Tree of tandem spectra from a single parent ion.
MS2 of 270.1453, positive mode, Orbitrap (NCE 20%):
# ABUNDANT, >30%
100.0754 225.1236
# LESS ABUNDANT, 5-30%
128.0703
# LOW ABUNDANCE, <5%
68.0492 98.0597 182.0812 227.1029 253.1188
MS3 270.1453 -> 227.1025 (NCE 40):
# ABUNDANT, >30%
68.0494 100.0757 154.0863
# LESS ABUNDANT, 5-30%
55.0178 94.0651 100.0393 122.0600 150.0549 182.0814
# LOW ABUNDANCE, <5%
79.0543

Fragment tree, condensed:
C12H20N3O4+ -(C2H5N)-> C10H15N2O4+
{"adduct": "[M+H]+", "formula": "C12H19N3O4", "smiles": "COC1CC(C(N)=O)N(C(=O)C2CC(=O)N(C)C2)C1"}
